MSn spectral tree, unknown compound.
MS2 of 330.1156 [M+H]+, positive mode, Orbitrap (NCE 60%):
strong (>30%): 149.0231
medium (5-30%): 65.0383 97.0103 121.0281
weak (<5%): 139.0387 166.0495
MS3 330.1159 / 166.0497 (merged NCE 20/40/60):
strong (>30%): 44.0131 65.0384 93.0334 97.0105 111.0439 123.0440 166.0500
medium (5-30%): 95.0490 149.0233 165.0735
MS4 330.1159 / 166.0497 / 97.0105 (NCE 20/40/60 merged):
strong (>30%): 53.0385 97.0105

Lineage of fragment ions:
C18H20NO3S+, minus C10H12S gives C8H8NO3+
Question: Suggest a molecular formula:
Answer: C18H19NO3S
Question: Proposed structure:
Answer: O=C(NCC1(c2ccsc2)CCCC1)c1ccc2c(c1)OCO2
